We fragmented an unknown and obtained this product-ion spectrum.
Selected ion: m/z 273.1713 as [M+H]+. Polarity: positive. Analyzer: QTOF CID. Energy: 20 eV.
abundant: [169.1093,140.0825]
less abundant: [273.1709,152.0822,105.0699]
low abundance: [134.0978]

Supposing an [M+H]+ ion, M works out to 273.1713 - 1.0073 = 272.1640 Da.
Candidates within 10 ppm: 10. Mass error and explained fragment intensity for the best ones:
C15H20N4O +1.1 ppm, 100%
C12H21FN4O2 -3.1 ppm, 100%
C13H25N2O2P -4.9 ppm, 100%
Candidate C15H20N4O preferred (+1.1 ppm, RDBE 8); candidates such as C12H21FN4O2 achieve the same coverage only with more heteroatom kinds.
Fragment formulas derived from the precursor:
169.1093 C7H13N4O+, loss of C8H8
152.0822 C7H10N3O+, loss of C8H11N
140.0825 C6H10N3O+, loss of C9H11N
105.0699 C8H9+, loss of C7H12N4O
Fragment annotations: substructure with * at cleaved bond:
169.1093 *NCc1nnc2n1CCOCC2
152.0822 *Cc1nnc2n1CCOCC2
140.0825 *c1nnc2n1CCOCC2
105.0699 *C(C)c1ccccc1
Identity: [(1R)-1-phenylethyl]({5H,6H,8H,9H-[1,2,4]triazolo[4,3-d][1,4]oxazepin-3-yl}methyl)amine, C15H20N4O, structure n1nc2n(c1CNC(C)c1ccccc1)CCOCC2.
